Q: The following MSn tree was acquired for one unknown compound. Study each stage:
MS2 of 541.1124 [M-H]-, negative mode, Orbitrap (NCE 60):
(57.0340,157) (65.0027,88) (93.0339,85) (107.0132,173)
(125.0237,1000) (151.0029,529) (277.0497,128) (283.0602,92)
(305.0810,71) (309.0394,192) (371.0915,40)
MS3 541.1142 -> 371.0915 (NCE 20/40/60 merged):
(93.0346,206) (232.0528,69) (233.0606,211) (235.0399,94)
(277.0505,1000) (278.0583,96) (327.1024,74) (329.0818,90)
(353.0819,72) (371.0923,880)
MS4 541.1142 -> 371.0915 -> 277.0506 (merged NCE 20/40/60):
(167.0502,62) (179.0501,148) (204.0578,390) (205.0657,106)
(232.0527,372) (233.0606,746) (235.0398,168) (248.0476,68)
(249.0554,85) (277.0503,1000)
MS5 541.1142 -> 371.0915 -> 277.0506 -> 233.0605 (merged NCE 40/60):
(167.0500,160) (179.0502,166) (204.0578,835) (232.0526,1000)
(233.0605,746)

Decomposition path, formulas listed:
C30H21O10- -(C7H6O5)-> C23H15O5- -(C6H6O)-> C17H9O4- -(CO2)-> C16H9O2-
1. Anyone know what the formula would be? C30H22O10
2. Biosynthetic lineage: Shikimates and Phenylpropanoids; Flavonoids
3. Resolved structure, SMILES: O=C1c2c(O)cc(O)cc2OC(c2ccc(O)cc2)C1C1C(=O)c2c(O)cc(O)cc2OC1c1ccc(O)cc1
